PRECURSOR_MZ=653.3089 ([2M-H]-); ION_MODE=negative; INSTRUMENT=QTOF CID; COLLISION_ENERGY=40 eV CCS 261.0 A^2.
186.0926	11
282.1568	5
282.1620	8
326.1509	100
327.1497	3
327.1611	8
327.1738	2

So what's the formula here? C18H21N3O3
What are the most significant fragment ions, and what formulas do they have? 326.1509 C18H20N3O3-, 282.1620 C17H20N3O-, 186.0926 C12H12NO-
Assigned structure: CCn1nccc1C(=O)N1CCC(c2ccccc2C(=O)O)CC1
